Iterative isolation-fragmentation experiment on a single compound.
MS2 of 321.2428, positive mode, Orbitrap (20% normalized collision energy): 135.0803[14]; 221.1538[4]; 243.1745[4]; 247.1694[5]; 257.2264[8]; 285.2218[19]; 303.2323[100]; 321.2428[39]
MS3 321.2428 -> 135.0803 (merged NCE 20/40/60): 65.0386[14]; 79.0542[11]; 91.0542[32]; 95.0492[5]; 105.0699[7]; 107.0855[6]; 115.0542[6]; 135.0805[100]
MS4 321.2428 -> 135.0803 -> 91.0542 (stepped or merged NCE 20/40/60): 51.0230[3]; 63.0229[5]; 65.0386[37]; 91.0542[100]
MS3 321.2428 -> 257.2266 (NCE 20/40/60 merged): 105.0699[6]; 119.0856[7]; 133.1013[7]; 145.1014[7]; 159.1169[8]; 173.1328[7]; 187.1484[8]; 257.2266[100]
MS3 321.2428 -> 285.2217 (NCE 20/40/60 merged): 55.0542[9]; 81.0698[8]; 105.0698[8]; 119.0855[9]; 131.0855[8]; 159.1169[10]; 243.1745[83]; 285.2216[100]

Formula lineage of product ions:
C20H33O3+ -(C11H22O2)-> C9H11O+ -(C2H4O)-> C7H7+
C20H33O3+ -(CH4O3)-> C19H29+
C20H33O3+ -(H4O2)-> C20H29O+
ADDUCT	[M+H]+
FORMULA	C20H32O3
CLASS	Diterpenoids
SMILES	CC1=CC(=O)CC2C1(C)CCC(C)C2(C)CCC(C)CC(=O)O
NAME	DITERPENE DERIV 329
